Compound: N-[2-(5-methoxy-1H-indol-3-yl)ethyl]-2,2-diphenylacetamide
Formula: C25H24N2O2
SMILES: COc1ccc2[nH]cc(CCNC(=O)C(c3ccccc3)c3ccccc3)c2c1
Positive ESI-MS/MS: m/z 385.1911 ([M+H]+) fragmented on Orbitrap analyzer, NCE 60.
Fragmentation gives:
strong (>30%): 159.0678 [C10H9NO+] 167.0855 [C13H11+] 174.0914 [C11H12NO+]
medium (5-30%): 131.0728 [C9H9N+] 143.0729 [C10H9N+] 152.0620 165.0700 [C13H9+] 166.0777 [C13H10+]
weak (<5%): 106.0650 [C7H8N+] 115.0542 [C9H7+] 117.0698 130.0652 [C9H8N+] 142.0652 [C10H8N+] 144.0808 [C10H10N+] 158.0601 [C10H8NO+]
